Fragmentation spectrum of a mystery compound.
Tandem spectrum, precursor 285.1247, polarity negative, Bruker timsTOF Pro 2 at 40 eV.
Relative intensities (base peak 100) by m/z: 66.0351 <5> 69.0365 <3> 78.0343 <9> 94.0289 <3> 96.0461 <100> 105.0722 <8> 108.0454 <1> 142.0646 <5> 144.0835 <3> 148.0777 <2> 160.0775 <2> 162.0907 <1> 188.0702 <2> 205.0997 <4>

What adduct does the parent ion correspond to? [M-H]-. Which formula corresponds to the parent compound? C16H18N2O3. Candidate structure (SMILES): Cc1ccc(C(=O)NCC(=O)NCc2ccco2)c(C)c1.
